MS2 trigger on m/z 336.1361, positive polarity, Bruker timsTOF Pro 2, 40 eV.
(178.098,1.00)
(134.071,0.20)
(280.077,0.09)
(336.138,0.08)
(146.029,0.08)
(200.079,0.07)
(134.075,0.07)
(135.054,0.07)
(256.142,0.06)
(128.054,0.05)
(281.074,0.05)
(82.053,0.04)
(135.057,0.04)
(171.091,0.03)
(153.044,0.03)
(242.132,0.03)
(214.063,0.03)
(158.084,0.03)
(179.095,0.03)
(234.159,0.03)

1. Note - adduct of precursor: [M+Na]+
2. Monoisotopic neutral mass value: 313.1460
3. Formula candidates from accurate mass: C14H23N3O3S (+2.8 ppm), C17H19F4N (+4.8 ppm), C16H24ClNO3 (+7.7 ppm); 32 CHNOPSFCl formulas within 10 ppm
4. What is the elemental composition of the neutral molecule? C14H23N3O3S
5. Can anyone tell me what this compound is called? 1-tert-butyl-5-cyclopropyl-N-(2-methanesulfonylethyl)-1H-pyrazole-3-carboxamide
6. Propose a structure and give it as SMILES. CC(C)(C)n1nc(C(=O)NCCS(C)(=O)=O)cc1C1CC1
